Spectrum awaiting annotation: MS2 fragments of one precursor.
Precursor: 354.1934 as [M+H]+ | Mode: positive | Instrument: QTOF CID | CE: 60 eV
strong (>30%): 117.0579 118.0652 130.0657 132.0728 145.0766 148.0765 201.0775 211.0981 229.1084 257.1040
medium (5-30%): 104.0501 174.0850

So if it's [M+H]+, the molecule itself is 354.1934 - 1.0073 = 353.1861 Da.
33 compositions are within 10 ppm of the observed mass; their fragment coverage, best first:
C17H28N3O3P -2.0 ppm, 91%
C18H28ClN3O2 -2.5 ppm, 91%
C19H23N5O2 +2.7 ppm, 91%
C14H24ClN9 +5.1 ppm, 85%
Rather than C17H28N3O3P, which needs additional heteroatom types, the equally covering C19H23N5O2 is selected (+2.7 ppm, RDBE 11).
Fragment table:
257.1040 C13H13N4O2+, loss of C6H11N
229.1084 C12H13N4O+, loss of C7H11NO
211.0981 C12H11N4+, loss of C7H13NO2
201.0775 C10H9N4O+, loss of C9H15NO
148.0765 C9H10NO+, loss of C10H14N4O
118.0652 C8H8N+, loss of C11H16N4O2
117.0579 C8H7N+, loss of C11H17N4O2
104.0501 C7H6N+, loss of C12H18N4O2
Final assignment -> 1-cyclopentyl-N-[4-methyl-3-(pyridin-4-yl)-1H-pyrazol-5-yl]-5-oxopyrrolidine-3-carboxamide, C19H23N5O2, Cc1c(-c2ccncc2)n[nH]c1NC(=O)C1CC(=O)N(C2CCCC2)C1
